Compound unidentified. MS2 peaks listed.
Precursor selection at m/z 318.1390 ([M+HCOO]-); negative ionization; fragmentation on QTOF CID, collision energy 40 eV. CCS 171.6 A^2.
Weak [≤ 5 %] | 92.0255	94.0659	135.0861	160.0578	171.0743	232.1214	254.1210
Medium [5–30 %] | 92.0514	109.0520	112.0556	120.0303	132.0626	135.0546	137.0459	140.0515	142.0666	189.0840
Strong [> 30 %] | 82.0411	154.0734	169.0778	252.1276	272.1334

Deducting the [M+HCOO]- adduct from the precursor gives 318.1390 - 44.9982 = 273.1408 Da.
At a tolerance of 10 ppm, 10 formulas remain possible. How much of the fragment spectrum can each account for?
C11H17F2N5O +2.5 ppm, 99%
C11H20FN5S -5.7 ppm, 93%
C14H16FN5 +6.7 ppm, 96%
Only C11H17F2N5O explains m/z 132.0626, assigning it to C6H8F2N-; C14H16FN5 does not.
C11H17F2N5O explains the most fragment signal, so it is taken as the formula (+2.5 ppm, 5 rings plus double bonds).
Here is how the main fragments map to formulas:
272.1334 C11H16F2N5O-, loss of formic acid from the adduct (CH2O2)
189.0840 C8H11F2N2O-, loss of C4H7N3O2
169.0778 C8H10FN2O-, loss of C4H8FN3O2
154.0734 C5H8N5O-, loss of C7H10F2O2
140.0515 C7H7FNO-, loss of C5H11FN4O2
135.0546 C7H7N2O-, loss of C5H11F2N3O2
132.0626 C6H8F2N-, loss of C6H10N4O3
112.0556 C6H7FN-, loss of C6H11FN4O3
82.0411 C3H4N3-, loss of C9H14F2N2O3
Our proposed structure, Cn1nncc1CNC(=O)NC1CCC(F)(F)CC1, matches the formula C11H17F2N5O.
